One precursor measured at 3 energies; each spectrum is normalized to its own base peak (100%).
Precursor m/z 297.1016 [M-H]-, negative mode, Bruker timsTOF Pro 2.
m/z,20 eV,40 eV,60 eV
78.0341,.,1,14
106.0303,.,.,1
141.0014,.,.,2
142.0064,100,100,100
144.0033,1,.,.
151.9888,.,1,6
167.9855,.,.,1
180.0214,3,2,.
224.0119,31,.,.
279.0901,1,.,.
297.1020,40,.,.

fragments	224.0119 C10H7ClNO3-, 142.0064 C6H5ClNO-, 78.0341 C5H4N-
formula	C14H19ClN2O3
smiles	CCN(CC)C(=O)CCC(=O)Nc1cccc(Cl)c1O
